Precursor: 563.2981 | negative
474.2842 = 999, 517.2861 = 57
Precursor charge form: [M+HCOO]-. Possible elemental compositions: C22H48Cl2N4O5 (-0.5 ppm), C28H42N2O7 (+1.3 ppm), C31H47ClO2S (+2.6 ppm), C20H47ClN6O5S (-3.5 ppm); 94 CHNOPSFCl formulas within 5 ppm. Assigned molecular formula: C28H42N2O7. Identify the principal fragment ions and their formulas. 474.2842 C27H40NO6-. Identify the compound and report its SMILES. COC1CCC=C(C)C(=O)Nc2cc(O)cc(c2)CC(C)CC(OC)C(O)C(C)C=C(C)C1OC(N)=O. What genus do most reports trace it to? Streptomyces. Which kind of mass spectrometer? Orbitrap ID-X. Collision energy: 15% (normalized).
